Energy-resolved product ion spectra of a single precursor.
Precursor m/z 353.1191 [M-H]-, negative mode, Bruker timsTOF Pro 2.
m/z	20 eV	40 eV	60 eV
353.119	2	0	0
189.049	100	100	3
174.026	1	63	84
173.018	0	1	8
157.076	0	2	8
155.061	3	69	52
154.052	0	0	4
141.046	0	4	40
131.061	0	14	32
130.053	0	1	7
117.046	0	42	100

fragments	189.049 C10H9N2S-, 174.026 C9H6N2S-
formula	C17H18N6OS
smiles	Cc1cc(-c2ncccc2NC(=O)NC2CCc3ncnn3C2)cs1
